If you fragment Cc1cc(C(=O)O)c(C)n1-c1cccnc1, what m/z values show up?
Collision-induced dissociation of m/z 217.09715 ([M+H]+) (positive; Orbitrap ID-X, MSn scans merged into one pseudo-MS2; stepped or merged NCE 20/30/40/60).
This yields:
# S [>30%]
130.06498,157.07587,158.08368,173.10730,217.09700
# M [5-30%]
77.03843,78.03370,89.03842,90.04629,95.04901,96.04427,103.05409,117.05721,132.08066,156.08057,199.08642
